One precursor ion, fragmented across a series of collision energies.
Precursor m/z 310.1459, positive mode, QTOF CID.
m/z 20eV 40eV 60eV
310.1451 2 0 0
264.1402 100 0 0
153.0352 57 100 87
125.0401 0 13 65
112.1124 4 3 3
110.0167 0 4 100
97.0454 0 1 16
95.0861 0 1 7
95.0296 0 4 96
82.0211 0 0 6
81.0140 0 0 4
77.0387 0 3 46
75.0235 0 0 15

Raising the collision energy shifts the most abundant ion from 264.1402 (C15H19FNO2+) to 110.0167 (C6H3FO+).
Question: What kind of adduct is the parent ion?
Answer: [M+H]+
Question: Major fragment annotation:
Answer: 264.1402 C15H19FNO2+, 153.0352 C8H6FO2+, 125.0401 C7H6FO+, 110.0167 C6H3FO+, 97.0454 C6H6F+, 95.0296 C6H4F+, 77.0387 C6H5+, 75.0235 C6H3+
Question: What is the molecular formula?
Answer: C16H20FNO4
Question: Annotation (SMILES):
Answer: COc1cccc(C(=O)NC2(C(=O)O)CCC(C)CC2)c1F
Question: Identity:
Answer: 1-(2-fluoro-3-methoxybenzamido)-4-methylcyclohexane-1-carboxylic acid
